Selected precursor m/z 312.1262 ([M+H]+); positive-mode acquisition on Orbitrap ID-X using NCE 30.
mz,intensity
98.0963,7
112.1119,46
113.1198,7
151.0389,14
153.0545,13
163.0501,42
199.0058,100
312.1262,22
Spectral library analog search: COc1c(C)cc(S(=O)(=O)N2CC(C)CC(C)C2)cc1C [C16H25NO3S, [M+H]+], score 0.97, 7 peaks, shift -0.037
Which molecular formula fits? C15H21NO4S
What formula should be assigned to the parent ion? C15H22NO4S+
Index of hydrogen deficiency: 6
Give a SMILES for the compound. N1(S(=O)(=O)c2ccc3c(c2)OCCO3)CC(C)CC(C)C1
